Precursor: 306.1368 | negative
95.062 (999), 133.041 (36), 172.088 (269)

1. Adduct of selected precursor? [M-H]-
2. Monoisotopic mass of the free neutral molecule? 307.1433
3. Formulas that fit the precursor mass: C17H17N5O (+2.5 ppm), C9H21F4N5S (-4.2 ppm), C14H23F2NO2S (+7.6 ppm); 24 CHNOPSFCl formulas within 10 ppm
4. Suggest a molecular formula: C17H17N5O
5. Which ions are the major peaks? 172.088 C10H10N3-, 133.041 C7H5N2O-, 95.062 C5H7N2-
6. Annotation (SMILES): n1(-c2ccc(C(=O)Nc3ccc(C)nc3)cn2)nc(C)cc1C
7. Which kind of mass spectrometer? Bruker timsTOF Pro 2
8. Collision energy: 40 eV
9. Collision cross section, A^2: 182.3
